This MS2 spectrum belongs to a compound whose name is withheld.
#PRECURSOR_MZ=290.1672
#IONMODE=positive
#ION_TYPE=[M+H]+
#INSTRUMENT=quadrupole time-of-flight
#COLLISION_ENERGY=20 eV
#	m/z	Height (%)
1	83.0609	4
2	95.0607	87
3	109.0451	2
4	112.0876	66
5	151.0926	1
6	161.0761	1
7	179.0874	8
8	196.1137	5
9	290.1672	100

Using [M+H]+, the arithmetic 290.1672 - 1.0073 gives 289.1599 Da for M.
Taking C16H20FN3O from the 13 candidates at 10 ppm (+3.1 ppm error, RDBE 8).
Fragments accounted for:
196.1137 C11H15FNO+, loss of C5H6N2
179.0874 C11H12FO+, loss of C5H9N3
112.0876 C5H10N3+, loss of C11H11FO
95.0607 C5H7N2+, loss of C11H14FNO
83.0609 C4H7N2+, loss of C12H14FNO
Each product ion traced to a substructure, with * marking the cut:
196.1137 *NC(=O)CC(C)Cc1cccc(F)c1
179.0874 *C(=O)CC(C)Cc1cccc(F)c1
112.0876 *NCc1nc(C)c[nH]1
95.0607 *Cc1nc(C)c[nH]1
Pretty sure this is Cc1c[nH]c(CNC(=O)CC(C)Cc2cccc(F)c2)n1 - formula checks out as C16H20FN3O.
